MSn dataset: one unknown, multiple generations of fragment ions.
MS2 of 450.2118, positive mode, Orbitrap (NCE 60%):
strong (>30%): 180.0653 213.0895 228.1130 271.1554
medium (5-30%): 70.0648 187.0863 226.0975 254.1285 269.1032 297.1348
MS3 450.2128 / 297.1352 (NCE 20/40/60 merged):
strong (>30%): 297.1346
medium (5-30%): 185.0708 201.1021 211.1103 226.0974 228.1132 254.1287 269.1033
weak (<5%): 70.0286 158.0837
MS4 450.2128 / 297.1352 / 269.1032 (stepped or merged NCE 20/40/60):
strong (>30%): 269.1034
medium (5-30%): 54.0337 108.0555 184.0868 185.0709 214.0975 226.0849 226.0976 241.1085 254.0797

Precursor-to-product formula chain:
C24H28N5O4+, minus C8H11NO2 gives C16H17N4O2+, minus C2H4 gives C14H13N4O2+
1. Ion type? [M+H]+
2. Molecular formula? C24H27N5O4
3. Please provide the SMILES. COc1ccc(-c2ccc(N3CCN(C(=O)Nc4cc(OC)cc(OC)c4)CC3)nn2)cc1
